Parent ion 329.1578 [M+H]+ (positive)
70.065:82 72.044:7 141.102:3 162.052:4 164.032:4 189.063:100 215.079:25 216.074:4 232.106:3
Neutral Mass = 328.1511
Candidate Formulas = C17H25FO3S (-1.0 ppm), C15H19F3N4O (-1.7 ppm), C20H24O2S (+2.5 ppm), C17H23ClF2N2 (-3.8 ppm); 22 CHNOPSFCl formulas within 5 ppm
Formula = C15H19F3N4O
Precursor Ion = C15H20F3N4O+
Fragments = 215.079 C10H10F3N2+, 189.063 C8H8F3N2+, 70.065 C4H8N+
Smiles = c1cc(N2CCN(C3CCCNC3=O)CC2)ncc1C(F)(F)F
Instrument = Orbitrap ID-X
Collision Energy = NCE 60%
